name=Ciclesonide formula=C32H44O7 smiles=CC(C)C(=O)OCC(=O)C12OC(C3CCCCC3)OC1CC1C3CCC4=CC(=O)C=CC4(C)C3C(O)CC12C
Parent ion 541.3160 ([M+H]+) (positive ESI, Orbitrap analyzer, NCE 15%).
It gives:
523.305 : 85 [C32H43O6+]; 393.205 : 27 [C25H29O4+]; 323.164 : 100 [C21H23O3+]; 305.153 : 56 [C21H21O2+]; 295.169 : 42 [C20H23O2+]; 277.159 : 25 [C20H21O+]; 173.096 : 28 [C12H13O+]; 83.085 : 65 [C6H11+]
